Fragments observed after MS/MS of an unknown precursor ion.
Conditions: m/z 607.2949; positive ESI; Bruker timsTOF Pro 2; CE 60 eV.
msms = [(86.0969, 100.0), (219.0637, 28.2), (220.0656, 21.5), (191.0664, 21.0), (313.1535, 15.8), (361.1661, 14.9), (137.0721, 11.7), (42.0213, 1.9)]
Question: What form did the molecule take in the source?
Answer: [2M+H]+
Question: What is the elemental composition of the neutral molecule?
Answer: C13H17N7O2
Question: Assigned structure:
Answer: CC(C)(C)C(NCc1ccon1)c1nc(-c2nnc[nH]2)no1
